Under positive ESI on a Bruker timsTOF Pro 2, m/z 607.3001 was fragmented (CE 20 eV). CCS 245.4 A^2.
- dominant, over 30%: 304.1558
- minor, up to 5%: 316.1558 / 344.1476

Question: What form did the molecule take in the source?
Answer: [2M+H]+
Question: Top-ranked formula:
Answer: C17H21NO4
Question: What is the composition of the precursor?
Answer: C34H43N2O8+
Question: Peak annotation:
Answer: 304.1558 C17H22NO4+
